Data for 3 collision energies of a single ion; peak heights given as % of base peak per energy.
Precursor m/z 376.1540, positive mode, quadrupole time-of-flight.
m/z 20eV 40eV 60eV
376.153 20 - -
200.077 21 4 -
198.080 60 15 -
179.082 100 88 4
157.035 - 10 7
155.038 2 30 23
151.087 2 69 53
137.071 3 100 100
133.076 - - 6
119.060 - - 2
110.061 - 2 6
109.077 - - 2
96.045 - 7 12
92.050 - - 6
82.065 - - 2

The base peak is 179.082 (C9H11N2O2+) when the collision energy is low and 137.071 (C7H9N2O+) when it is high.
Precursor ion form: [M+H]+
Determine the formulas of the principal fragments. 198.080 C9H13ClN3+, 179.082 C9H11N2O2+, 155.038 C7H8ClN2+, 151.087 C8H11N2O+, 137.071 C7H9N2O+, 96.045 C5H6NO+
Best-fit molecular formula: C18H22ClN5O2
Candidate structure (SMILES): Cc1nc(C)c(CCC(=O)N2CCN(c3ncccc3Cl)CC2)c(=O)[nH]1
